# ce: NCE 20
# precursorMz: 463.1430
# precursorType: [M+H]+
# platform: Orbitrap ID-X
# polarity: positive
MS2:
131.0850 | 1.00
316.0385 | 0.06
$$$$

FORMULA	C24H22N4O4S
GROUPS	amide, aniline nitrogen, sulfonamide, benzene ring, imidazole
SMILES	O=C(NCc1ccc2c(c1)CCC2)c1ccc(NS(=O)(=O)c2ccc3[nH]c(=O)[nH]c3c2)cc1
